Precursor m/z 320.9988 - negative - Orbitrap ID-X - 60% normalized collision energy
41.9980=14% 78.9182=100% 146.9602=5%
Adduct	[M-H]-
Formula	C12H11BrN4O2
Smiles	O=C(NC1CN(c2cnccn2)C1)c1ccc(Br)o1
